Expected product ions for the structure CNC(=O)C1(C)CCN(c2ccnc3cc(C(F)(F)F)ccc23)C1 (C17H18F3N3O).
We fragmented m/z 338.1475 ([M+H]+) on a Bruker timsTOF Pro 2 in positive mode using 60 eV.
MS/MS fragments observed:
96.081 3
129.057 4
155.061 3
156.069 23
178.047 3
185.045 2
197.044 17
198.053 14
205.058 4
211.060 3
212.061 5
213.064 11
223.049 2
224.056 34
225.064 100
237.064 3
251.079 2
262.084 2
263.081 3
279.111 6
CCS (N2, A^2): 177.8
